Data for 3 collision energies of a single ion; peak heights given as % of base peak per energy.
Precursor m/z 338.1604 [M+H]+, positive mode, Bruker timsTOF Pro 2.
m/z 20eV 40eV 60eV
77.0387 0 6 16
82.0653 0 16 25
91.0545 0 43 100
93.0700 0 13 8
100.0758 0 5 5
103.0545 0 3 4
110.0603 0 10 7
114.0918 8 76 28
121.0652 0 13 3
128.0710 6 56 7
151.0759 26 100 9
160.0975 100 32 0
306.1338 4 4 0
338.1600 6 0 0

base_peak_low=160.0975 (C7H14NO3+); base_peak_high=91.0545 (C7H7+)
Determine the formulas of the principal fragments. 160.0975 C7H14NO3+, 151.0759 C9H11O2+, 128.0710 C6H10NO2+, 121.0652 C8H9O+, 114.0918 C6H12NO+, 110.0603 C6H8NO+, 93.0700 C7H9+, 91.0545 C7H7+. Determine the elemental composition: C17H23NO6. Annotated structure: COCC1(C(=O)O)CCCN1C(=O)Cc1c(OC)cccc1OC.
